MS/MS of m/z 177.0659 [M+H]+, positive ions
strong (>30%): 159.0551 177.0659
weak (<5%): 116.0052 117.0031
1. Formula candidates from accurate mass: C9H8N2O2 (+0.3 ppm)
2. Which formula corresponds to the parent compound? C9H8N2O2
3. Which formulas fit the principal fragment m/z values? 159.0551 C9H7N2O+
4. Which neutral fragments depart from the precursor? H2O (water) to 159.0551
5. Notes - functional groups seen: carboxylic acid, pyridine, imidazole
6. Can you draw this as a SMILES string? Cc1ccn2cnc(C(=O)O)c2c1
7. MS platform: Orbitrap ID-X
8. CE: 20% (normalized)
